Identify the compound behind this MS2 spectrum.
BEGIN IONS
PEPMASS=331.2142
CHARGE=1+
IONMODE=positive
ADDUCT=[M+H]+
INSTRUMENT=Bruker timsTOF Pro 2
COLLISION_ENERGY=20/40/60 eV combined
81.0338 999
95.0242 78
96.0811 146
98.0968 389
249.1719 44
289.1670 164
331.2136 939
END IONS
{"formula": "C18H26N4O2", "smiles": "C(=O)(c1ccnn1C(C)C)N(Cc1ccco1)C1CCN(C)CC1", "name": "N-[(furan-2-yl)methyl]-N-(1-methylpiperidin-4-yl)-1-(propan-2-yl)-1H-pyrazole-5-carboxamide"}
